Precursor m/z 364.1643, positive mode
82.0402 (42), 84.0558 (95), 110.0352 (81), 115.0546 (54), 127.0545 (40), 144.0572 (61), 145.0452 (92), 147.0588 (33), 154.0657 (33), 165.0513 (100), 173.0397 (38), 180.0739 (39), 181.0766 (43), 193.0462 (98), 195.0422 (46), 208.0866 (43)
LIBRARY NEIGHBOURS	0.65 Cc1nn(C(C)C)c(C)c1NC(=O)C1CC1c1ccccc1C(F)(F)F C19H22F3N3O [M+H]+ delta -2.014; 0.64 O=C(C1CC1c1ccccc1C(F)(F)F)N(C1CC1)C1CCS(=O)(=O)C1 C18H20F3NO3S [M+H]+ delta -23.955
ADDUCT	[M+H]+
CANDIDATE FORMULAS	C11H27F2N5O2S2 (-1.1 ppm), C13H25N5O5S (-1.7 ppm), C13H22F5N3O3 (-3.1 ppm), C19H20F3N3O (+3.2 ppm); 69 CHNOPSFCl formulas within 10 ppm
FORMULA	C19H20F3N3O
GROUPS	amide, benzene ring, pyrazole, trifluoromethyl
SMILES	O=C(Nc1ccnn1C1CCCC1)C1CC1c1ccccc1C(F)(F)F
INSTRUMENT	Bruker timsTOF Pro 2
COLLISION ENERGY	60 eV
CCS	180.8
